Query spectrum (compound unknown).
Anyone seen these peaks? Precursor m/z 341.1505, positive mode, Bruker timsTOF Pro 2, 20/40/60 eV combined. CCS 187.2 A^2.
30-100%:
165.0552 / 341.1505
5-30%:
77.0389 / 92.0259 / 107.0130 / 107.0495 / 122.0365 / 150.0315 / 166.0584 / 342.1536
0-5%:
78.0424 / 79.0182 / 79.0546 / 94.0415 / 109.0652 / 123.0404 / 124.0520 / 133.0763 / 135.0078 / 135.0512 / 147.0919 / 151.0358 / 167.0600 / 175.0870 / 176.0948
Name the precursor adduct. [M+H]+. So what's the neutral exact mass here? 340.1423. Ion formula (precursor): C19H21N2O4+. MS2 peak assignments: 165.0552 C9H9O3+, 150.0315 C8H6O3+, 122.0365 C7H6O2+, 109.0652 C7H9O+, 107.0495 C7H7O+, 94.0415 C6H6O+, 92.0259 C6H4O+, 77.0389 C6H5+. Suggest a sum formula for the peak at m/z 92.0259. C6H4O+. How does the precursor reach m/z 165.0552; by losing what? C10H12N2O. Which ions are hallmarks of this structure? 77.0389 = phenyl. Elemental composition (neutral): C19H20N2O4. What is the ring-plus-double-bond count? 11. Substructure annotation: amide; lactam; methoxy; benzene ring. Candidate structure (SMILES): c1(C(=O)Nc2ccc3c(c2)CCC(=O)N3C)cc(OC)ccc1OC. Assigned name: 2,5-dimethoxy-N-(1-methyl-2-oxo-1,2,3,4-tetrahydroquinolin-6-yl)benzamide.
